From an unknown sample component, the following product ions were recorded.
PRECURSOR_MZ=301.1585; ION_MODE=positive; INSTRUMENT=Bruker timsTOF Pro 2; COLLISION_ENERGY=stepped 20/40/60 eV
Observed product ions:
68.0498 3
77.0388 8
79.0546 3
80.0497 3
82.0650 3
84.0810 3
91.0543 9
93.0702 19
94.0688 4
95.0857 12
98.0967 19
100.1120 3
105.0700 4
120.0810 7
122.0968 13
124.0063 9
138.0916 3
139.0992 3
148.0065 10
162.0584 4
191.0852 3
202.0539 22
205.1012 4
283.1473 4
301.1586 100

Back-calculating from [M+H]+, 301.1585 - 1.0073 yields a neutral mass of 300.1512 Da.
Candidate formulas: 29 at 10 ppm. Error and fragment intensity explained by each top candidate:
C12H18F2N6O +0.7 ppm, 98%
C14H24N2O3S +1.5 ppm, 100%
C14H22ClFN4 -1.6 ppm, 75%
C14H21FN2O4 +9.0 ppm, 71%
Note: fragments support C14H24N2O3S best. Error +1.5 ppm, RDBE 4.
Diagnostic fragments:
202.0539 C8H12NO3S+, loss of C6H13N
162.0584 C6H12NO2S+, loss of C8H13NO
122.0968 C8H12N+, loss of C6H13NO3S
120.0810 C8H10N+, loss of C6H15NO3S
98.0967 C6H12N+, loss of C8H13NO3S
95.0857 C7H11+, loss of C7H14N2O3S
93.0702 C7H9+, loss of C7H16N2O3S
91.0543 C7H7+, loss of C7H18N2O3S
77.0388 C6H5+, loss of C8H20N2O3S
Explained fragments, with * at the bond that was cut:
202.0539 *S(=O)(=O)N1CC2C3CCC(O3)C2C1
162.0584 *S(=O)(=O)N1CCCC(C)C1
98.0967 *N1CCCC(C)C1
Note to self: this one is CC1CCCN(S(=O)(=O)N2CC3C4CCC(O4)C3C2)C1, C14H24N2O3S.
